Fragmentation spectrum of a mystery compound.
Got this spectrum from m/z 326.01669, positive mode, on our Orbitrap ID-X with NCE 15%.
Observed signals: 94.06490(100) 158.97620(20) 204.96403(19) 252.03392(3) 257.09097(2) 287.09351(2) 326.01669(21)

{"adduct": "[M+H]+", "formula": "C15H13Cl2NOS", "groups": "amide; thioether; benzene ring; aryl chloride", "smiles": "O=C(CSCc1c(Cl)cccc1Cl)Nc1ccccc1"}
